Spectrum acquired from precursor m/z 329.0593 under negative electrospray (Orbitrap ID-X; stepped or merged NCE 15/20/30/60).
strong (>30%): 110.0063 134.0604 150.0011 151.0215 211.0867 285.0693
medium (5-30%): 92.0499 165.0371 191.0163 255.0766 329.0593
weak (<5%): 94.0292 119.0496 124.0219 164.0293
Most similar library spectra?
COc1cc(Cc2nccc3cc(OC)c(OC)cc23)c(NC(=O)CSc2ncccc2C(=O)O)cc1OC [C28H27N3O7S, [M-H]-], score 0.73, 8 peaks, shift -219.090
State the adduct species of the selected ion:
[M-H]-
Possible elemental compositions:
C10H17Cl2FN4O3 (+1.2 ppm), C9H16F6N2S2 (+2.0 ppm), C16H14N2O4S (-2.6 ppm), C15H12FN4O2P (-4.9 ppm), C9H20ClN4O3PS (-5.0 ppm); 50 CHNOPSFCl formulas within 5 ppm
Elemental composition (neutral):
C16H14N2O4S
Can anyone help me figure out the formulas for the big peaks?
285.0693 C15H13N2O2S-; 191.0163 C10H7O2S-; 151.0215 C8H7OS-; 150.0011 C7H4NOS-; 134.0604 C8H8NO-; 124.0219 C6H6NS-; 110.0063 C5H4NS-; 92.0499 C6H6N-
Detected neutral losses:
CO2 (carbon dioxide) to 285.0693
SMILES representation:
CC(=O)c1ccc(NC(=O)CSc2ncccc2C(=O)O)cc1
